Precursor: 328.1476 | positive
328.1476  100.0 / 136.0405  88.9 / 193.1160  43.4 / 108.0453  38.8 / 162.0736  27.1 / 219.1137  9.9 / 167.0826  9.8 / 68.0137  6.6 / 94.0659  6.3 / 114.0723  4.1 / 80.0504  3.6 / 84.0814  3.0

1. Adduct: [M+H]+
2. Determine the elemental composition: C15H19F2N3O3
3. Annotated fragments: 193.1160 C8H15F2N2O+, 162.0736 C7H10F2NO+, 114.0723 C6H9FN+
4. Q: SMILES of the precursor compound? C(=O)(NC1CC(N(C)C(=O)c2conc2C2CC2)C1)C(C)(F)F
5. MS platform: Bruker timsTOF Pro 2
6. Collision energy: stepped 20/40/60 eV
7. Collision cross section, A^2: 175.1
